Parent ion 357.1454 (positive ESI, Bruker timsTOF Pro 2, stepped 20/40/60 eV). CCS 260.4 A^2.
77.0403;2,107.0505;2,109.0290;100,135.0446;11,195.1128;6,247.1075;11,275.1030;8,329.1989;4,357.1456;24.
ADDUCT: [M+H]+
FORMULA: C19H20N2O5
SMILES: C1CN(C(=O)C2COc3ccccc3O2)CCN1C(=O)c1ccc(C)o1
